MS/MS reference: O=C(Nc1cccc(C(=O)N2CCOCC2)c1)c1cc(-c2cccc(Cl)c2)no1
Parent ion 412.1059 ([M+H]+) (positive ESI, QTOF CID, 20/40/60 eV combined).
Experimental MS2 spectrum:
ABUNDANT: 146.0241 / 325.0382 / 412.1070 | LESS ABUNDANT: 90.0341 / 110.9998 / 118.0290 / 120.0445 / 150.0108 / 160.0396 / 178.0059 | LOW ABUNDANCE: 104.0498 / 132.0450 / 206.0005 / 206.0817 / 234.0794 / 271.0303 / 297.0427
Collision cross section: 209.7
